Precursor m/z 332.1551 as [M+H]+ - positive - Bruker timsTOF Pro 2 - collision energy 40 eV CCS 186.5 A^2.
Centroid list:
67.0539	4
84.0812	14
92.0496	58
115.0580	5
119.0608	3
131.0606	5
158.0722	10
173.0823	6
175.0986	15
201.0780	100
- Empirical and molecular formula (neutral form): C16H21N5OS
- Give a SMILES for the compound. CSC1(CNC(=O)Nc2cnn(Cc3ccccn3)c2)CCC1
- Name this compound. 3-{[1-(methylsulfanyl)cyclobutyl]methyl}-1-{1-[(pyridin-2-yl)methyl]-1H-pyrazol-4-yl}urea
